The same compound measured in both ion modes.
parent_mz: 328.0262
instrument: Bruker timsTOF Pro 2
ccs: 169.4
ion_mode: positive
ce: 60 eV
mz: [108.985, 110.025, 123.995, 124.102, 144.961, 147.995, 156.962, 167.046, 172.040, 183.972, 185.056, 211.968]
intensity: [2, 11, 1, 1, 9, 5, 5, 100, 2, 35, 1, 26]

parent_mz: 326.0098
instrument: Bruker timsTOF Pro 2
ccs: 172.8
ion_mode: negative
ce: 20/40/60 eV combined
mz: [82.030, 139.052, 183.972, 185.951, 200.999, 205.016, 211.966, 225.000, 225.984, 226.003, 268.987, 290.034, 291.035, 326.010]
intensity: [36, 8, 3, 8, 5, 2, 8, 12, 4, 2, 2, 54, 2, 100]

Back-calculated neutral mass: 327.0189 from 328.0262 as [M+H]+; 327.0171 from 326.0098 as [M-H]-.
FORMULA	C13H11Cl2N3O3
FRAGMENTS	from the [M-H]- precursor, 290.034 C13H9ClN3O3-, 185.951 C7H2Cl2NO-, 139.052 C6H7N2O2-
SMILES	Cn1cc(C(=O)Nc2cccc(Cl)c2Cl)c(=O)n(C)c1=O
